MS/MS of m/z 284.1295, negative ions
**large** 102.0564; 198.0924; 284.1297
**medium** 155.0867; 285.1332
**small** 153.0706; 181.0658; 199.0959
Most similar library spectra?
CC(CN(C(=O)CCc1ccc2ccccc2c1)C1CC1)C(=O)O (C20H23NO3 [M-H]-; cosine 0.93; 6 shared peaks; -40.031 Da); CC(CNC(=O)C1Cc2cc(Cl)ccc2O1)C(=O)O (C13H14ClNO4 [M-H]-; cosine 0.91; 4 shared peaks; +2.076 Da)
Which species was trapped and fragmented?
[M-H]-
Formulas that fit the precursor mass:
C17H19NO3 (+1.0 ppm), C12H20ClN5O (+4.0 ppm), C11H24ClNO5 (+8.7 ppm); 24 CHNOPSFCl formulas within 10 ppm
Identify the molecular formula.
C17H19NO3
Annotated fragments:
198.0924 C13H12NO-, 181.0658 C13H9O-, 155.0867 C12H11-, 102.0564 C4H8NO2-
Sum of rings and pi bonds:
9
Can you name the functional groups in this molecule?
carboxylic acid; amide; benzene ring
Annotation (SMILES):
CC(CNC(=O)CCc1ccc2ccccc2c1)C(=O)O
Instrument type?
Bruker timsTOF Pro 2
CE:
stepped 20/40/60 eV
CCS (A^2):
173.0
